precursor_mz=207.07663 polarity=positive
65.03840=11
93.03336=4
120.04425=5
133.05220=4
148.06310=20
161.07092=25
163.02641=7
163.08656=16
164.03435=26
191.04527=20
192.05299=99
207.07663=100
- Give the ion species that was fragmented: [M+H]+
- Possible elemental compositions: C10H10N2O3 (+1.0 ppm), C8H12F2N2S (+2.1 ppm), C7H11FN2O4 (-4.5 ppm)
- Based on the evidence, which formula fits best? C10H10N2O3
- For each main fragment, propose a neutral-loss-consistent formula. 192.05299 C9H8N2O3+, 191.04527 C9H7N2O3+, 164.03435 C8H6NO3+, 163.08656 C9H11N2O+, 163.02641 C8H5NO3+, 161.07092 C9H9N2O+, 148.06310 C8H8N2O+, 120.04425 C7H6NO+
- Characteristic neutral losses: CH3 (a methyl radical) to 192.05299; CO2 (carbon dioxide) to 163.08656; CH2O2 (formic acid (or H2O + CO)) to 161.07092
- Rings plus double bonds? 7
- Predicted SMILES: CN(C)c1nc2cc(C(=O)O)ccc2o1
- Which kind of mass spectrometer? Orbitrap ID-X
- Which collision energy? NCE 45
